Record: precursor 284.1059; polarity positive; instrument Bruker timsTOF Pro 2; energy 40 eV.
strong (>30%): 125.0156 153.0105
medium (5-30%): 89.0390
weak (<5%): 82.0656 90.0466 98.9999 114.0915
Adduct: [M+H]+
Neutral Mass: 283.0975
Precursor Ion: C14H19ClNO3+
Fragments: 153.0105 C8H6ClO+; 125.0156 C7H6Cl+; 89.0390 C7H5+
Formula: C14H18ClNO3
Groups: amide, alcohol, methoxy, benzene ring, pyrrolidine, aryl chloride
Name: [(2S,4S)-1-(5-chloro-2-methylbenzoyl)-4-methoxypyrrolidin-2-yl]methanol
Smiles: COC1CC(CO)N(C(=O)c2cc(Cl)ccc2C)C1
